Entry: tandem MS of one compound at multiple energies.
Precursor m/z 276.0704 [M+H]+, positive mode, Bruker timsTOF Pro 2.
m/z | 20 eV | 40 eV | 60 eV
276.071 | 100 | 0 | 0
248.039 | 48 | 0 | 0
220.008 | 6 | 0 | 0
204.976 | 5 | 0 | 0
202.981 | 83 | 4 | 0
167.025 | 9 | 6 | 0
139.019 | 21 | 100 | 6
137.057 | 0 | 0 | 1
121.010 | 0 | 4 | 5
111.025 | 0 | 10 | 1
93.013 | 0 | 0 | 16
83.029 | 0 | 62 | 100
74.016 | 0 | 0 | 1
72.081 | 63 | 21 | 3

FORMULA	C11H14FNO4S
SMILES	CCN(CC)S(=O)(=O)c1ccc(F)c(C(=O)O)c1
